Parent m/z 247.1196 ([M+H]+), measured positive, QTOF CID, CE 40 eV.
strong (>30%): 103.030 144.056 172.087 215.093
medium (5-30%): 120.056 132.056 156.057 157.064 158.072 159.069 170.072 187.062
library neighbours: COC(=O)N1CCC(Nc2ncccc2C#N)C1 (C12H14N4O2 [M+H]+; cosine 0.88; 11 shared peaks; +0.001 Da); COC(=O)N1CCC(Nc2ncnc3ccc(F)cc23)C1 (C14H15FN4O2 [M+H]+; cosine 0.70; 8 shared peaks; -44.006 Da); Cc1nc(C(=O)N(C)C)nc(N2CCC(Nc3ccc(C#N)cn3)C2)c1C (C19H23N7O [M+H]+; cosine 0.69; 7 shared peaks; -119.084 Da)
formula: C12H14N4O2
smiles: COC(=O)N1CCC(Nc2ccc(C#N)cn2)C1
name: methyl 3-[(5-cyanopyridin-2-yl)amino]pyrrolidine-1-carboxylate
